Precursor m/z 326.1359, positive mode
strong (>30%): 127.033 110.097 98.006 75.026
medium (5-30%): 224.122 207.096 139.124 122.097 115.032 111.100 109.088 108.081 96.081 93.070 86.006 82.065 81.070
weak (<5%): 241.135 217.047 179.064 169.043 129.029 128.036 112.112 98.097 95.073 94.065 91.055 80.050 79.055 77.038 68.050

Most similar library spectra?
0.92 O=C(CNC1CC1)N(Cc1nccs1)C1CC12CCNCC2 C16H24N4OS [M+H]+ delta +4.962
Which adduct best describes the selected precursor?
[M+H]+
Which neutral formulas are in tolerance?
C7H16F5N7O2 (+0.2 ppm), C15H23N3OS2 (+1.1 ppm), C13H28NO2PS2 (-3.9 ppm); 46 CHNOPSFCl formulas within 10 ppm
Best-fit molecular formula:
C15H23N3OS2
Which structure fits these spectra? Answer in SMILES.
CSCCC(=O)N(Cc1nccs1)C1CC12CCNCC2
Name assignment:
N-{6-azaspiro[2.5]octan-1-yl}-3-(methylsulfanyl)-N-[(1,3-thiazol-2-yl)methyl]propanamide
Instrument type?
Bruker timsTOF Pro 2
Collision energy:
40 eV
CCS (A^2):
171.2
